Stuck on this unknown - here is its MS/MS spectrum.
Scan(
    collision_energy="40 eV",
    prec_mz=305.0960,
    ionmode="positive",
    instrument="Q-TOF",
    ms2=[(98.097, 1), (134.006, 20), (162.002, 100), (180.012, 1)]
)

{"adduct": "[M+H]+", "formula": "C15H16N2O3S", "smiles": "CC1CN(C(=O)c2cccc3scnc23)CC1(C)C(=O)O"}
